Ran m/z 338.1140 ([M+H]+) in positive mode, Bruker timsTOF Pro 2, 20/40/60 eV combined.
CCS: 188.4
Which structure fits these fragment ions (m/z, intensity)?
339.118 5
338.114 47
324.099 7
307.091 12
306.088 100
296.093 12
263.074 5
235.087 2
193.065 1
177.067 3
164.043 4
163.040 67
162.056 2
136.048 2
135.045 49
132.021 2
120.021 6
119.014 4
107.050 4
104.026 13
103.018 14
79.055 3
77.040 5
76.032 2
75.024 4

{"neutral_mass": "337.1063", "precursor_ion": "C18H16N3O4+", "fragments": "306.088 C17H12N3O3+; 163.040 C9H7O3+; 135.045 C8H7O2+", "neutral_losses": "CH4O (methanol) to 306.088", "diagnostic_ions": "77.040 = phenyl", "formula": "C18H15N3O4", "rdbe": "13", "groups": "ester; amide; methoxy; benzene ring", "smiles": "N(C(=O)c1ccc(C(=O)OC)cc1)c1ccc(-c2nnco2)cc1C"}
